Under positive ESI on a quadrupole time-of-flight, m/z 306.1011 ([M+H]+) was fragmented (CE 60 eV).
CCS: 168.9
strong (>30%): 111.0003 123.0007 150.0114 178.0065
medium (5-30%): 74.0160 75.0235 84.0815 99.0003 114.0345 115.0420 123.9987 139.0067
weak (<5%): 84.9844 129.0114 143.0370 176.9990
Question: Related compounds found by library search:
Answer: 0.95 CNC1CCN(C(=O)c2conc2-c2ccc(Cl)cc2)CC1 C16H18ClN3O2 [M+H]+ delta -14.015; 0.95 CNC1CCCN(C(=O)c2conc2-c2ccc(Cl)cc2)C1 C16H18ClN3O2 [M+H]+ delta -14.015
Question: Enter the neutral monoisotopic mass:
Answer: 305.0931
Question: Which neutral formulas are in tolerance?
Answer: C15H16ClN3O2 (+2.4 ppm), C7H20ClN5O4S (+4.5 ppm), C7H21Cl2N7S (-5.9 ppm); 49 CHNOPSFCl formulas within 10 ppm
Question: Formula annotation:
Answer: C15H16ClN3O2
Question: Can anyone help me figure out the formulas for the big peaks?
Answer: 178.0065 C9H5ClNO+, 150.0114 C8H5ClN+, 115.0420 C8H5N+, 114.0345 C8H4N+, 111.0003 C6H4Cl+, 84.0815 C5H10N+, 75.0235 C6H3+, 74.0160 C6H2+
Question: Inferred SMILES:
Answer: NC1CCN(C(=O)c2conc2-c2ccc(Cl)cc2)CC1
